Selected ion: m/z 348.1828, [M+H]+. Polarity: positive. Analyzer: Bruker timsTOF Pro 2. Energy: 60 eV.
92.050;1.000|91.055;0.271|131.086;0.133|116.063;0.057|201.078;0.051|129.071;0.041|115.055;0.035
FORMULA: C20H21N5O
GROUPS: urea, benzene ring, pyridine, pyrrolidine, pyrazole
SMILES: O=C(Nc1ccnn1Cc1ccccn1)N1CCC(c2ccccc2)C1
NAME: 3-phenyl-N-{1-[(pyridin-2-yl)methyl]-1H-pyrazol-5-yl}pyrrolidine-1-carboxamide
